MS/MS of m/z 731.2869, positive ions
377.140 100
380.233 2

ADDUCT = [2M+Na]+
NEUTRAL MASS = 354.1492
FORMULA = C19H19FN4O2
INSTRUMENT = Bruker timsTOF Pro 2
COLLISION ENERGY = 20 eV
CCS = 259.3
